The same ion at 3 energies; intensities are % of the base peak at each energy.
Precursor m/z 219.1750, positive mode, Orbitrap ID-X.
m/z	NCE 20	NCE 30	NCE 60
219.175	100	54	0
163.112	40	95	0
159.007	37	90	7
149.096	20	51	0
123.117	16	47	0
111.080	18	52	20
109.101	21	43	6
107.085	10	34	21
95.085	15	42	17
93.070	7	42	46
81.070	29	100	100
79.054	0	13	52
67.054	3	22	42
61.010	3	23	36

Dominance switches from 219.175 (C15H23O+) to 81.070 (C6H9+) across the collision energy range.
ADDUCT: [M+H]+
FRAGMENTS: 163.112 C11H15O+; 149.096 C10H13O+; 123.117 C9H15+; 111.080 C7H11O+; 109.101 C8H13+; 107.085 C8H11+; 95.085 C7H11+; 93.070 C7H9+
FORMULA: C15H22O
NP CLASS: Terpenoids; Sesquiterpenoids
NAME: Nootkatone
SMILES: C=C(C)C1CCC2=CC(=O)CC(C)C2(C)C1
